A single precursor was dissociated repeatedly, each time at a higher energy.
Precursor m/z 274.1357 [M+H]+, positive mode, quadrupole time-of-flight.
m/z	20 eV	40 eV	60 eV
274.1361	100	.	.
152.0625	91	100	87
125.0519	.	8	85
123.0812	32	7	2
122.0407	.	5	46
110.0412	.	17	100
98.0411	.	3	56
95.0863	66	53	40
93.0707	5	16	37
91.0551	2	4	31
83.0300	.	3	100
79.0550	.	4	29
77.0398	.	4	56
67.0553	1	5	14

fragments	152.0625 C7H7FN3+, 123.0812 C8H11O+, 95.0863 C7H11+, 67.0553 C5H7+
formula	C15H16FN3O
smiles	O=C(Nc1n[nH]c2cc(F)ccc12)C(C1CC1)C1CC1
name	2,2-dicyclopropyl-N-(6-fluoro-1H-indazol-3-yl)acetamide
